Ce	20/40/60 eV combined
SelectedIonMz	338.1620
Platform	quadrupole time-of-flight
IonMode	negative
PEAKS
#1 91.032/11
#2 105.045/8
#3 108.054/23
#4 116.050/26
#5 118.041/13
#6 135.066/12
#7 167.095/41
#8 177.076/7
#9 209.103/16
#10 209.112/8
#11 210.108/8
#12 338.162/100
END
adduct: [M-H]-
formula: C18H21N5O2
groups: amide; methoxy; benzene ring; indole; pyrrolidine
smiles: COC1CC(c2ncn[nH]2)N(C(=O)CCc2c[nH]c3ccccc23)C1
